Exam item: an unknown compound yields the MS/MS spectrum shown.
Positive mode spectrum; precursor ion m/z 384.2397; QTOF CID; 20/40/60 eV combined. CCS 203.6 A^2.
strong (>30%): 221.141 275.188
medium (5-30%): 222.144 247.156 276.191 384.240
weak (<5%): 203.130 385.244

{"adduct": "[M+H]+", "neutral_mass": "383.2321", "formula": "C21H29N5O2", "groups": "alcohol, aniline nitrogen, pyridine, piperidine, pyrimidine", "smiles": "c1cncc(C)c1OC1CCN(c2cc(N3CCCC(CO)C3)ncn2)CC1"}
